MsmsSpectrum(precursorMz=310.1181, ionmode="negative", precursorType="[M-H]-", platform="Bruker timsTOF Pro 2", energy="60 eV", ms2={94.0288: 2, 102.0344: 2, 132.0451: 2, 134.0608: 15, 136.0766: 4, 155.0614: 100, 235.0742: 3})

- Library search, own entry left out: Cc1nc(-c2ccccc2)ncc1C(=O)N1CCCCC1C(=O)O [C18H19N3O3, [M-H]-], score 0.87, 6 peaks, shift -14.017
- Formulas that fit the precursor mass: C13H13N9O (+3.4 ppm), C17H17N3O3 (-5.2 ppm), C8H13F4N9 (+7.6 ppm), C12H25NO4S2 (+9.2 ppm), C15H22ClN3S (+9.9 ppm); 36 CHNOPSFCl formulas within 10 ppm
- Molecular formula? C17H17N3O3
- Which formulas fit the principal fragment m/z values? 155.0614 C10H7N2-
- Functional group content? carboxylic acid, amide, benzene ring, piperidine, pyrimidine
- Enter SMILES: O=C(O)C1CCCCN1C(=O)c1cnc(-c2ccccc2)nc1
